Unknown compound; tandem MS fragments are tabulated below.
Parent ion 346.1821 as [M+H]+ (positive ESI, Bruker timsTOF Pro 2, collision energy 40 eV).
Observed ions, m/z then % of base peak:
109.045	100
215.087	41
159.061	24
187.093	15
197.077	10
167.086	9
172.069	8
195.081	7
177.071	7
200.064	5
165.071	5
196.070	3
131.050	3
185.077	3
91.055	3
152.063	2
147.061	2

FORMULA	C20H24FNO3
SMILES	OC1(CNCc2cccc(OCc3ccccc3F)c2)CCOCC1
